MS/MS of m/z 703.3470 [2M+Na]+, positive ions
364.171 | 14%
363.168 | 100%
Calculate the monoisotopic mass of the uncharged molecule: 340.1787. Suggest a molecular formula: C20H24N2O3. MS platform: Bruker timsTOF Pro 2. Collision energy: 40 eV. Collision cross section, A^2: 265.7.
